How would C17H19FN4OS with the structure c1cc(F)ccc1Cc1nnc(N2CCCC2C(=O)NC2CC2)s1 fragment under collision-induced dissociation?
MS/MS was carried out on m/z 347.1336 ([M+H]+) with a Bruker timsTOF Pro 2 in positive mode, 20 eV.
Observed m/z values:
            peak_mz  relative abundance          Annotation
            262.081                 100         C13H13FN3S+
            347.134                  39        C17H20FN4OS+
            290.076                  31        C14H13FN3OS+
            264.079                   5
            292.075                   3
            248.038                   3
CCS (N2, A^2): 185.5
